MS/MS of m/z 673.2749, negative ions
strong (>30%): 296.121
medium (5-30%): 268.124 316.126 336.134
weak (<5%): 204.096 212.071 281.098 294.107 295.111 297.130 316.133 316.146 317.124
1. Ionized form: [2M-H]-
2. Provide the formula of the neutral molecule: C17H18F3N3O
3. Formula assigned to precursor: C34H35F6N6O2-
4. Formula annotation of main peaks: 296.121 C17H15FN3O-
5. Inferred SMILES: FC1(F)CC(C)(C(=O)Nc2ccc(-n3nc(C)cc3C)c(F)c2)C1
6. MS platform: Bruker timsTOF Pro 2
7. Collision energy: 60 eV
8. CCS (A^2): 255.3
